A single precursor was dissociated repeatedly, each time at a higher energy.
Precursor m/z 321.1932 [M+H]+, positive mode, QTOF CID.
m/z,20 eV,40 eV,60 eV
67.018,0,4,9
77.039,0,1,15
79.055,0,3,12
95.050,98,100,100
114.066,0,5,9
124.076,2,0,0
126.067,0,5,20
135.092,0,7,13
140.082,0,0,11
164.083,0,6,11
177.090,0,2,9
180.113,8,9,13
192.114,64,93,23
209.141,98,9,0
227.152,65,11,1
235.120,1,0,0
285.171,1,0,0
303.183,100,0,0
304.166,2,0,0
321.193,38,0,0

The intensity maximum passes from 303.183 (C16H23N4O2+) at low energy to 95.050 (C6H7O+) at high energy.
Fragments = 303.183 C16H23N4O2+, 227.152 C10H19N4O2+, 209.141 C10H17N4O+, 192.114 C10H14N3O+, 180.113 C9H14N3O+, 164.083 C8H10N3O+, 140.082 C6H10N3O+, 126.067 C5H8N3O+
Formula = C16H24N4O3
Smiles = Cn1nc(C2CC(O)C(CNC(=O)C=C3CCC3)C2)n(C)c1=O
